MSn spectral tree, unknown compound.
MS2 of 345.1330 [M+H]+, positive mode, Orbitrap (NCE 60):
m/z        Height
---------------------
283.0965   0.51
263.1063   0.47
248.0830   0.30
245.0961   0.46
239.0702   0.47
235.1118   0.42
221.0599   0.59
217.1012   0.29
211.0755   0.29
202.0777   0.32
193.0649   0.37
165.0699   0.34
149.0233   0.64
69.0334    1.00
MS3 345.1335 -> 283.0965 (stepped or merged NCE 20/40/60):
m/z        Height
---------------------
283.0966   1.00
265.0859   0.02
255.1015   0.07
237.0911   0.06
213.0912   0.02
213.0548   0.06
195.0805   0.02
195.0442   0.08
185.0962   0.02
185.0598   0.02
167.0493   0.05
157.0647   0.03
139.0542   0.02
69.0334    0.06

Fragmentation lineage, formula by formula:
C19H21O6+ -(C2H6O2)-> C17H15O4+
{"formula": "C19H20O6", "smiles": "CC1CC(=O)C2=C(C1)CC(O)C1(O)C2C(=O)c2cccc(O)c2C1O", "name": "Elmycin A", "main_family": "Streptomycetaceae"}
